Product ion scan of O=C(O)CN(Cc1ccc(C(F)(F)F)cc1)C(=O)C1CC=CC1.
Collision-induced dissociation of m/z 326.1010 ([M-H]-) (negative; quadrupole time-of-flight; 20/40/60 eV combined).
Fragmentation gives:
1) 109.0661 (0.14) (C7H9O-)
2) 145.0272 (0.05) (C7H4F3-)
3) 159.0432 (1.00) (C8H6F3-)
4) 232.0599 (0.25) (C10H9F3NO2-)
5) 242.0989 (0.06) (C15H13FNO-)
6) 262.1055 (0.07) (C12H15F3NO2-)
7) 282.1120 (0.25) (C15H15F3NO-)
8) 326.1019 (0.71) (C16H15F3NO3-)
CCS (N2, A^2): 176.6
